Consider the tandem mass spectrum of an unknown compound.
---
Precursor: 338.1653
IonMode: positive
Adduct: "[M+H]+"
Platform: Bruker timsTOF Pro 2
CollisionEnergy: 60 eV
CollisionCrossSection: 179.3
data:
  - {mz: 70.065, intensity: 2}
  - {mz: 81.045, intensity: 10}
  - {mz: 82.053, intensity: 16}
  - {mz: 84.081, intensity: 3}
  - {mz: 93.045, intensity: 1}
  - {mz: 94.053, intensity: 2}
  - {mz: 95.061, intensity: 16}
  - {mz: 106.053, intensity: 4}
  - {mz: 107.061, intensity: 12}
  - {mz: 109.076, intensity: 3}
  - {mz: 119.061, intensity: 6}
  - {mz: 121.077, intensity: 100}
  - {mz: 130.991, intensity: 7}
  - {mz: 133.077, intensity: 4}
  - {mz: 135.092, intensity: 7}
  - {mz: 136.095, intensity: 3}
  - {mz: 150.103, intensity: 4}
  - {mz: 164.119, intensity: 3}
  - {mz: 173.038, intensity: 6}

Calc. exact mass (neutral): 337.1572. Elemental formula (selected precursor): C15H24N5O2S+. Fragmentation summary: 121.077 C7H9N2+; 107.061 C6H7N2+; 95.061 C5H7N2+; 82.053 C4H6N2+; 81.045 C4H5N2+. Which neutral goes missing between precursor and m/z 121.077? C8H15N3O2S. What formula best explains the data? C15H23N5O2S. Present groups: sulfonamide; imidazole. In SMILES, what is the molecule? CC(C)n1cnc(S(=O)(=O)N(C)CC2CCc3nccn3C2)c1.
